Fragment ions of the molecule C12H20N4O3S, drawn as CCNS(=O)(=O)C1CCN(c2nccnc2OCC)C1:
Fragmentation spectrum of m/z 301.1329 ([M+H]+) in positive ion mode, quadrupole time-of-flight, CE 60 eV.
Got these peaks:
mz = [80.050, 81.046, 95.025, 97.040, 112.051, 117.045, 119.061, 124.051, 135.056, 136.052, 144.056, 147.056, 148.052, 149.059, 162.067, 164.083]
rel = [31, 29, 88, 66, 27, 27, 57, 68, 40, 44, 33, 43, 34, 76, 26, 100]
ion = ["", "C4H5N2+", "C4H3N2O+", "C4H5N2O+", "", "C7H5N2+", "C7H7N2+", "C5H6N3O+", "C7H7N2O+", "C6H6N3O+", "C8H6N3+", "C8H7N2O+", "C7H6N3O+", "", "C8H8N3O+", "C8H10N3O+"]
